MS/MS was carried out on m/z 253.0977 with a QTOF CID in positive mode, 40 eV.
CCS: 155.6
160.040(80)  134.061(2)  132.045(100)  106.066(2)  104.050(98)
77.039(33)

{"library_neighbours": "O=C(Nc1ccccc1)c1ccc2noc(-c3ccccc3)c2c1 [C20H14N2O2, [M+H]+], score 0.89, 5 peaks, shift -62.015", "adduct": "[M+H]+", "neutral_mass": "252.0899", "formula": "C15H12N2O2", "fragments": "160.040 C9H6NO2+, 132.045 C8H6NO+, 104.050 C7H6N+", "smiles": "Nc1c(C(=O)Nc2ccccc2)oc2ccccc12"}
